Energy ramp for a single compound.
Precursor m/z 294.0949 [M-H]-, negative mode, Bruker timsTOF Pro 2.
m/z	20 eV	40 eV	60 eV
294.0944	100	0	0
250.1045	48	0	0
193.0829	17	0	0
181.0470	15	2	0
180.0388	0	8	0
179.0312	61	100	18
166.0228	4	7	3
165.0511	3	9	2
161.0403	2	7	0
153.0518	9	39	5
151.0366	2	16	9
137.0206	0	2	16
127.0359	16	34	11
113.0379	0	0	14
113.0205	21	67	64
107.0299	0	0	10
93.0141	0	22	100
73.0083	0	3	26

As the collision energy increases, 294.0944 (C15H14F2NO3-) gives way to 93.0141 (C6H2F-) as the dominant ion.
{"formula": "C15H15F2NO3", "smiles": "C1(C(=O)N(CC(=O)O)C2CC2)CC1c1ccc(F)c(F)c1", "name": "2-{N-cyclopropyl-1-[2-(3,4-difluorophenyl)cyclopropyl]formamido}acetic acid"}
